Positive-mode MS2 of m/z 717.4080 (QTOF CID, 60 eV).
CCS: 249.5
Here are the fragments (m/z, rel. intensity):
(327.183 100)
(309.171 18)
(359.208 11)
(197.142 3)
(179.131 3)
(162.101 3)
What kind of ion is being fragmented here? [2M+H]+. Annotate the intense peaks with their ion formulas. 359.208 C19H27N4O3+, 327.183 C18H23N4O2+, 309.171 C18H21N4O+. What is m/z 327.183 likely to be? C18H23N4O2+. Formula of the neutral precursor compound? C19H26N4O3. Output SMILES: COCc1cccc(CC(=O)NCC2CC(c3nncn3C)CC2O)c1.
